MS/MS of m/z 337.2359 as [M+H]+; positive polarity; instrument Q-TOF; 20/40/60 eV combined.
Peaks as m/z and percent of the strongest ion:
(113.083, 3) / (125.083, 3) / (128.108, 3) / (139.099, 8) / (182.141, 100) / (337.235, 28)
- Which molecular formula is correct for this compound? C16H28N6O2
- Structure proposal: C(=O)(NC(C)C(=O)N1CCN(c2nnc(C)n2C)CC1)C(C)(C)C
